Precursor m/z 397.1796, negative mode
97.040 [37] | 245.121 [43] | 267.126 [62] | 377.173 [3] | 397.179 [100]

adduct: [M-H]-
formula: C20H23FN6O2
precursor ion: C20H22FN6O2-
smiles: Cc1noc(CCCC(=O)Nc2cc(-c3nnc4n3CCCCC4)ccc2F)n1
instrument: Bruker timsTOF Pro 2
collision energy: 20 eV
ccs: 204.2
